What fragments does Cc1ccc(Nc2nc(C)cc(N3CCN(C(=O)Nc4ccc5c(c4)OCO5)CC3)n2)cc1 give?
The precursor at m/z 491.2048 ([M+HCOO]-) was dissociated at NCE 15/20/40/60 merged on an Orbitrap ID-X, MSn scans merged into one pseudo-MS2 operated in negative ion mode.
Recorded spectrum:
+++ (>30%): 282.1720 [C16H20N5-] 213.1143 [C12H13N4-] 131.0614 [C8H7N2-]
++ (5-30%): 445.1991 [C24H25N6O3-] 225.1141 [C13H13N4-] 81.0458 [C4H5N2-]
+ (<5%): 239.1297 [C14H15N4-] 227.1299 [C13H15N4-] 198.1033 [C12H12N3-] 132.0088 [C7H2NO2-]
